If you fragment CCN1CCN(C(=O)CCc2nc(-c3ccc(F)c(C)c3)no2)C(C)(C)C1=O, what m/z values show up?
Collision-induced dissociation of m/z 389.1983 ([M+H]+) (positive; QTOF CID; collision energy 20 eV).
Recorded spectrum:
139.124:6[C8H15N2+] 140.108:42[C8H14NO+] 153.103:20 157.134:7[C8H17N2O+] 205.078:19[C11H10FN2O+] 233.073:35[C12H10FN2O2+] 239.139:55 276.115:8[C14H15FN3O2+] 303.162:77[C16H20FN4O+] 304.155:24 305.151:2 319.157:2[C16H20FN4O2+] 361.204:26[C19H26FN4O2+] 371.188:7[C20H24FN4O2+] 389.198:100[C20H26FN4O3+]
